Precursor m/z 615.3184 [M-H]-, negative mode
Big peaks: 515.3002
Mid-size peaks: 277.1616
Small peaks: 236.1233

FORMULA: C35H52O5S2
FRAGMENTS: 236.1233 C14H20OS-
CLASS: Benzenoids / Phenol esters
SMILES: CC(C)(Sc1cc(C(C)(C)C)c(O)c(C(C)(C)C)c1)Sc1cc(C(C)(C)C)c(OC(=O)CCC(=O)O)c(C(C)(C)C)c1
NAME: Succinobucol
INSTRUMENT: Orbitrap ID-X
COLLISION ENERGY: NCE 15
